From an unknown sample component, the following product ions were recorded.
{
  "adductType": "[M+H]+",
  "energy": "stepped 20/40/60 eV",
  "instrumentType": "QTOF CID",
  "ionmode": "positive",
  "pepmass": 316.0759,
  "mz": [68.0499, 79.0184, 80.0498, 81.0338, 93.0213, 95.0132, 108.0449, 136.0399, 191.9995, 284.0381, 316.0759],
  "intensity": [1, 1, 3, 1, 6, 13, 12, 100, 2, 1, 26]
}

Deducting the [M+H]+ adduct from the precursor gives 316.0759 - 1.0073 = 315.0686 Da.
formula_candidates=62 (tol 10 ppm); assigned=C15H13N3O3S; error=+2.7 ppm; rdbe=11
The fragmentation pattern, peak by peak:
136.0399 C7H6NO2+, loss of C8H8N2OS
108.0449 C6H6NO+, loss of C9H8N2O2S
93.0213 C5H3NO+, loss of C10H11N2O2S
80.0498 C5H6N+, loss of C10H8N2O3S
Output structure COc1ccc(C(=O)Nc2nc3c(OC)cccc3s2)cn1, formula C15H13N3O3S.
